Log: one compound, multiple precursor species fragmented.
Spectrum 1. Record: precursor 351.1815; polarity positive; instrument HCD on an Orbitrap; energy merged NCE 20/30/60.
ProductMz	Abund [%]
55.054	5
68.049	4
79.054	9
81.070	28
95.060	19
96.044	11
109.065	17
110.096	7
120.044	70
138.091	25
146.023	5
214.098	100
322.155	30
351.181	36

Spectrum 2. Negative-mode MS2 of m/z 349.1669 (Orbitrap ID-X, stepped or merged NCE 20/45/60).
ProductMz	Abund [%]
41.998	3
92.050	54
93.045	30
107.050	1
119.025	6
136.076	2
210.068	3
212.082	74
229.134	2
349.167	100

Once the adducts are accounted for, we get 350.1742 from 351.1815 as [M+H]+; 350.1742 from 349.1669 as [M-H]-.
Question: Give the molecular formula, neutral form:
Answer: C20H22N4O2
Question: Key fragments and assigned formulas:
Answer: from the [M+H]+ precursor, 322.155 C19H20N3O2+, 214.098 C12H12N3O+, 138.091 C8H12NO+, 120.044 C7H6NO+, 81.070 C6H9+
Question: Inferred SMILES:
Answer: O=C(Nc1cccnc1)c1ccc(NC(=O)C2CC23CCNCC3)cc1
